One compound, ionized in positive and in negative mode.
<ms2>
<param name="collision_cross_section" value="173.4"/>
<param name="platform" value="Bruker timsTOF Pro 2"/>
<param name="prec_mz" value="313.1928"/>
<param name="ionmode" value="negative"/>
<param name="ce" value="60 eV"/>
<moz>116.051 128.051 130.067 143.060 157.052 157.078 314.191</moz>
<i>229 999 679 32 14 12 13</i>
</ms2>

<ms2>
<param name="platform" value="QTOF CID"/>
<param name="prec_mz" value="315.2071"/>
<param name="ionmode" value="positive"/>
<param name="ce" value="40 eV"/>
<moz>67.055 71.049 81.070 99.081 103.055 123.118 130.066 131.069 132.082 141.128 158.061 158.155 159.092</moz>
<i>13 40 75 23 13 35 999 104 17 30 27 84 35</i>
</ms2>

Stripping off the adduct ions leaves 314.2001 from 313.1928 as [M-H]-, 314.1998 from 315.2071 as [M+H]+.
{"formula": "C19H26N2O2", "fragments": "from the [M+H]+ precursor, 158.155 C9H20NO+; 130.066 C9H8N+; 123.118 C9H15+; 81.070 C6H9+; 71.049 C4H7O+", "smiles": "c1ccc2[nH]cc(CC(=O)NCCC3CCC(C)(C)CO3)c2c1"}
